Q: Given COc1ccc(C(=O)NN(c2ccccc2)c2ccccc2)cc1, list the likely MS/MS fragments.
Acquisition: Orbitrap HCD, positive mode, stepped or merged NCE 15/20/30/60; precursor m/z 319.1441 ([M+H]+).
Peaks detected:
# >30%
167.0729	168.0807
# 5-30%
135.0438
# <5%
169.0884
